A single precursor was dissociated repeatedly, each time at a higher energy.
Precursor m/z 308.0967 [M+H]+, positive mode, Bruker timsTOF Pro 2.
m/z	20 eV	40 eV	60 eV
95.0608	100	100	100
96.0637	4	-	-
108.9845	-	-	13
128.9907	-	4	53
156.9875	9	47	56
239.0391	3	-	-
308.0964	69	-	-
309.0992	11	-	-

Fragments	128.9907 C6H3ClF+; 95.0608 C5H7N2+
Formula	C15H15ClFN3O
Smiles	Cn1ccnc1CN(C(=O)c1ccc(Cl)cc1F)C1CC1
